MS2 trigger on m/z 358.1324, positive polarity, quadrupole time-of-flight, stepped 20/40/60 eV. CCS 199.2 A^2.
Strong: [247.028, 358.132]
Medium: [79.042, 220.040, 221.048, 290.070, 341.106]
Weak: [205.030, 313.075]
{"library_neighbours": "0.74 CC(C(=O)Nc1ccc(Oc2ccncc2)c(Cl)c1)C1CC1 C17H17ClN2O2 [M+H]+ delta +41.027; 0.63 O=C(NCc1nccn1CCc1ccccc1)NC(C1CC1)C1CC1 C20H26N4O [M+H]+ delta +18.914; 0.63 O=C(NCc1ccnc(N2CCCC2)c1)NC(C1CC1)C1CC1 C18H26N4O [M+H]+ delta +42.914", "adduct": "[M+H]+", "candidate_formulas": "C14H17F2N5O4 (+0.7 ppm), C16H23NO6S (+1.4 ppm), C19H20ClN3O2 (+2.0 ppm), C14H21Cl2N7 (+4.4 ppm), C13H20F4N3O2P (+6.2 ppm); 72 CHNOPSFCl formulas within 10 ppm", "formula": "C19H20ClN3O2", "fragments": "341.106 C19H18ClN2O2+, 290.070 C14H13ClN3O2+, 247.028 C12H8ClN2O2+, 221.048 C11H10ClN2O+, 79.042 C5H5N+", "smiles": "NC1(C(=O)Nc2ccc(Oc3ccncc3)c(Cl)c2)CC2(CCC2)C1"}
